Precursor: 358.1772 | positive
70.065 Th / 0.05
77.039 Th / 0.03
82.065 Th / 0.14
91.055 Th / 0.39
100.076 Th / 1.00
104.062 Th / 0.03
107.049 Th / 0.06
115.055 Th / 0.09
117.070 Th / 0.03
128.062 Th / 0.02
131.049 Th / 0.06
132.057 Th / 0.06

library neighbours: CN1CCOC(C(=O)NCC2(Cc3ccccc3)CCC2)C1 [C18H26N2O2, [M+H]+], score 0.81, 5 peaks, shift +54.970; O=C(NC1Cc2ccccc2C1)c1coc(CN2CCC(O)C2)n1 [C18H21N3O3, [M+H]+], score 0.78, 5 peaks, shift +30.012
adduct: [M+H]+
formula: C19H23N3O4
fragments: 100.076 C5H10NO+; 91.055 C7H7+; 82.065 C5H8N+
diagnostic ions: 77.039 = phenyl; 70.065 = pyrrolinium (proline/pyrrolidine immonium)
name: 2-{[(3S)-3-hydroxypyrrolidin-1-yl]methyl}-N-[1-(2-methoxyphenyl)cyclopropyl]-1,3-oxazole-4-carboxamide
smiles: COc1ccccc1C1(NC(=O)c2coc(CN3CCC(O)C3)n2)CC1
instrument: Bruker timsTOF Pro 2
collision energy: 60 eV
ccs: 190.4
